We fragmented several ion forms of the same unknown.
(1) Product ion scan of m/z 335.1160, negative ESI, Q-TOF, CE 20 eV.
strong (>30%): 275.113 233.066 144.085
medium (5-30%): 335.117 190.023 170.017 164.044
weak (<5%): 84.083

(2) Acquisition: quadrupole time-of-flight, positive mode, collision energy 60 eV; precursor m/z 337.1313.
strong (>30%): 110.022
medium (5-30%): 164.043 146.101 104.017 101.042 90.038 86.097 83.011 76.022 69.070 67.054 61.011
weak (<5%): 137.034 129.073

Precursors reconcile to 336.1233 from 335.1160 as [M-H]-; 336.1240 from 337.1313 as [M+H]+.
Formula: C13H19F3N4OS
Fragments: from the [M-H]- precursor, 275.113 C11H14F3N4O-; 233.066 C8H8F3N4O-; 190.023 C6H3F3N3O-; 164.044 C5H5F3N3-; 144.085 C7H14NS-
Name: 2-(propan-2-yl)-N-[1-(2,2,2-trifluoroethyl)-1H-pyrazol-4-yl]thiomorpholine-4-carboxamide
Smiles: CC(C)C1CN(C(=O)Nc2cnn(CC(F)(F)F)c2)CCS1
